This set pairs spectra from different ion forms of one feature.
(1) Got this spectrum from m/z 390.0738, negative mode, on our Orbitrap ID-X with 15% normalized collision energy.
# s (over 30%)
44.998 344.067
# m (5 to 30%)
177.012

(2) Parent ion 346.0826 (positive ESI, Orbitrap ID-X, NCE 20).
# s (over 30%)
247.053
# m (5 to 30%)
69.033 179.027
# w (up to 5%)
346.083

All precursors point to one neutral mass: 345.0756 from 390.0738 as [M+HCOO]-, 345.0753 from 346.0826 as [M+H]+.
FORMULA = C14H14F3N3O2S
FRAGMENTS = from the [M+H]+ precursor, 247.053 C12H11N2O2S+, 179.027 C8H7N2OS+, 69.033 C4H5O+
SMILES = CC(Cn1nc(-c2cccs2)ccc1=O)C(=O)NCC(F)(F)F
